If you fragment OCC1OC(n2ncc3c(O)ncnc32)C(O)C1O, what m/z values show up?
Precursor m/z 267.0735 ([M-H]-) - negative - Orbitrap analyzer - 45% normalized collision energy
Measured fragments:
```text
92.0248: 4
123.0192: 2
135.0305: 100
147.0304: 7
149.0461: 5
177.0409: 10 <C7H5N4O2->
267.0724: 7 <C10H11N4O5->
```
